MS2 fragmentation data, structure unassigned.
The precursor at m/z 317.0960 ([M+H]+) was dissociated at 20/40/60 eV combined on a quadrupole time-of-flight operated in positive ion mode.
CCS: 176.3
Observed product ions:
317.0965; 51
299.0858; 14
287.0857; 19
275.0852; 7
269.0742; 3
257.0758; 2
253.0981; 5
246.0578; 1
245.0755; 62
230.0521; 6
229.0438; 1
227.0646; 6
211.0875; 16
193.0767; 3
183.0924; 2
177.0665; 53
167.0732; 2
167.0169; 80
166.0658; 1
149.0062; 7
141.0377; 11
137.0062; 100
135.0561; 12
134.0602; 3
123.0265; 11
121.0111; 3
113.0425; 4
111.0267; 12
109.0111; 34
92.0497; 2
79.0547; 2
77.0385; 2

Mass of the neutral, [M+H]+ basis: 317.0960 - 1.0073 = 316.0887 Da
64 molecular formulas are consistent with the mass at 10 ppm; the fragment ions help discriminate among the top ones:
C9H16N8OS2 -0.4 ppm, 77%
C16H16N2O3S +1.8 ppm, 100%
C11H17ClN6OS +4.5 ppm, 97%
C10H17N6O2PS +5.0 ppm, 99%
best_formula=C16H16N2O3S ppm_error=+1.8 rdbe=10
MS2 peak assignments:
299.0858 C16H15N2O2S+, loss of water (H2O)
287.0857 C15H15N2O2S+, loss of formaldehyde (CH2O)
245.0755 C13H13N2OS+, loss of C3H4O2
177.0665 C9H9N2O2+, loss of C7H8OS
167.0169 C8H7O2S+, loss of C8H10N2O
137.0062 C7H5OS+, loss of C9H12N2O2
109.0111 C6H5S+, loss of C10H12N2O3
Fragments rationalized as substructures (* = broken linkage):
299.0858 *CCc1sc(C(=O)Nc2cccc(NC(C)=O)c2)cc1C*
177.0665 *C(=O)Nc1cccc(NC(C)=O)c1
167.0169 *C(=O)c1cc2c(s1)CCOC2
137.0062 *c1cc2c(s1)CCOC2
Output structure CC(=O)Nc1cccc(NC(=O)c2cc3c(s2)CCOC3)c1, formula C16H16N2O3S.
